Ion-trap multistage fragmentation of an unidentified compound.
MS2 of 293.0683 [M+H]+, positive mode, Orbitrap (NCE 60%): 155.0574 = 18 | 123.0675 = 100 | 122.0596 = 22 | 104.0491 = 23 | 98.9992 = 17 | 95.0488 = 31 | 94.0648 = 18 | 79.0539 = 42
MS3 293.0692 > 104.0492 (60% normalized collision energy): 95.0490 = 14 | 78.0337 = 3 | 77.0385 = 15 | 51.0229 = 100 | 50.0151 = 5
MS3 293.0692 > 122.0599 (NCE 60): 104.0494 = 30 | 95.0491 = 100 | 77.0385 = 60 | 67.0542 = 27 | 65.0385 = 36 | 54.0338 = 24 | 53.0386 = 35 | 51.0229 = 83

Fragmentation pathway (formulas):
C14H14ClN2O3+ -(C7H8ClNO3)-> C7H6N+
C14H14ClN2O3+ -(C7H6ClNO2)-> C7H8NO+
1. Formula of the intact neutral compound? C14H13ClN2O3
2. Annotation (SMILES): O=c1cc(C(=O)Nc2ccc(Cl)cc2O)cc(CC)[nH]1
